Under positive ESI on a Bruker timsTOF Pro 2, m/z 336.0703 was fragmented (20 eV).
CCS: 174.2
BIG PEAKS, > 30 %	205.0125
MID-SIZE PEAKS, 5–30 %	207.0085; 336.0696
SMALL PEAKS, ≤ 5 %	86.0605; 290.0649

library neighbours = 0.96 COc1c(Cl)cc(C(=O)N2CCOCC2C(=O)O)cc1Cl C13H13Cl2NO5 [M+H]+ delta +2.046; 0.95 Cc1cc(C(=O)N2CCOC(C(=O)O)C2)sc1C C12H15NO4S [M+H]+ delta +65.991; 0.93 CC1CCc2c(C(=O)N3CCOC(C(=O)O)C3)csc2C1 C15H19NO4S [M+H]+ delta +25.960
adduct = [M+H]+
formula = C16H14FNO4S
smiles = O=C(O)C1CN(C(=O)c2ccc(-c3ccc(F)cc3)s2)CCO1
